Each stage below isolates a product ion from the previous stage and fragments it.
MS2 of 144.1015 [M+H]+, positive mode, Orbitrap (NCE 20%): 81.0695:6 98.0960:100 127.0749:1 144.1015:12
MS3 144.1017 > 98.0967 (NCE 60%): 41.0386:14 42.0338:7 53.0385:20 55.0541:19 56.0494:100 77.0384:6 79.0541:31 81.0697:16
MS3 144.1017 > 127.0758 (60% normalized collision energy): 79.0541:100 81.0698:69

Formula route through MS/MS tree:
C7H14NO2+ -(CH2O2)-> C6H12N+
C7H14NO2+ -(H3N)-> C7H11O2+
FORMULA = C7H13NO2
CLASS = Carboxylic acids and derivatives
SMILES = NC1(C(=O)O)CCCCC1
NAME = 1-Aminocyclohexanecarboxylic acid
